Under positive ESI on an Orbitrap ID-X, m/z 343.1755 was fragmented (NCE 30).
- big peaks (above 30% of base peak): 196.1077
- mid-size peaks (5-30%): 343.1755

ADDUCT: [M+H]+
FORMULA: C18H22N4O3
FRAGMENTS: 196.1077 C9H14N3O2+
SMILES: CN1C(=O)NC2(CCN(CC(=O)N3CCc4ccccc43)CC2)C1=O
